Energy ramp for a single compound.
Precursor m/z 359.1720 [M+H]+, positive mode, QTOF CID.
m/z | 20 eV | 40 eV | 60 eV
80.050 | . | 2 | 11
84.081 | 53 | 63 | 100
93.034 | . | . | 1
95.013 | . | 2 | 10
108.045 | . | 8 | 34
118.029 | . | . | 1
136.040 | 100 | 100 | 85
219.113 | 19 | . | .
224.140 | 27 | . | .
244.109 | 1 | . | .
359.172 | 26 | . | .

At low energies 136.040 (C7H6NO2+) dominates the spectrum; 84.081 (C5H10N+) does so at high energies.
Q: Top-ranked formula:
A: C18H22N4O4
Q: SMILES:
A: Cc1nc(O)ccc1C(=O)N1CCCCC1c1nnc(C2CCCO2)o1
Q: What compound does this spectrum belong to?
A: 6-methyl-5-(2-{5-[(2R)-oxolan-2-yl]-1,3,4-oxadiazol-2-yl}piperidine-1-carbonyl)pyridin-2-ol
